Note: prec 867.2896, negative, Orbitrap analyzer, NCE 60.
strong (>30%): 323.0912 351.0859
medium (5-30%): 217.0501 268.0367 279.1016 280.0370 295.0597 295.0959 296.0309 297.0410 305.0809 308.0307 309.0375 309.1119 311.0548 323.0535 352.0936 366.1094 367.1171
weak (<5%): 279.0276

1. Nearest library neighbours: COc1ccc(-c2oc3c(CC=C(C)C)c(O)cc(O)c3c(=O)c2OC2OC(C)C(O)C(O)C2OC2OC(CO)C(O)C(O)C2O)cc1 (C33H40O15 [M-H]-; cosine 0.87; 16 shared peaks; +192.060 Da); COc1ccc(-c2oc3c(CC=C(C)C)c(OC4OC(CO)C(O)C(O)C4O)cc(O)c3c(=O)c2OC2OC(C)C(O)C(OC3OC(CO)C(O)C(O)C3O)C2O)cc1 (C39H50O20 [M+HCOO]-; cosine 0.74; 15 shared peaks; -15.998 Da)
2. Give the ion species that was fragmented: [M+HCOO]-
3. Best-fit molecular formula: C39H50O19
4. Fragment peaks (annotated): 367.1171 C21H19O6-, 366.1094 C21H18O6-
5. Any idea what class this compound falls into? Flavonoid glycosides
6. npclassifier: Shikimates and Phenylpropanoids; Flavonoids; Flavonols
7. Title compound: Epimedin C
8. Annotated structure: COc1ccc(-c2oc3c(CC=C(C)C)c(OC4OC(CO)C(O)C(O)C4O)cc(O)c3c(=O)c2OC2OC(C)C(O)C(O)C2OC2OC(C)C(O)C(O)C2O)cc1
9. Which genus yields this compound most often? Epimedium
